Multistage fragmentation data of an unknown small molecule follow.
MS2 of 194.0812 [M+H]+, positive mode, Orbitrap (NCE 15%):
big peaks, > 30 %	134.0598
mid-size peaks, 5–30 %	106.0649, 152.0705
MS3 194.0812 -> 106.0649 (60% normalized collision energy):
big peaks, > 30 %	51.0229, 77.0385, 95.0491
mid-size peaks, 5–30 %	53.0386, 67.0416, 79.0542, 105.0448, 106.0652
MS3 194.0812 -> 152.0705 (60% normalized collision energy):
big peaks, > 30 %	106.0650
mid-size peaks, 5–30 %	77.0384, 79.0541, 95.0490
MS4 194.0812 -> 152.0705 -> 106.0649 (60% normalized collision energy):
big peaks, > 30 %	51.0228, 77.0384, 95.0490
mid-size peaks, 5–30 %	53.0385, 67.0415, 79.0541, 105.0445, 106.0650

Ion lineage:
C10H12NO3+ -(C3H4O3)-> C7H8N+
C10H12NO3+ -(C2H2O)-> C8H10NO2+ -(CH2O2)-> C7H8N+
{"formula": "C10H11NO3", "name": "2-(2-acetamidophenyl)acetic acid", "smiles": "CC(=O)Nc1ccccc1CC(=O)O"}
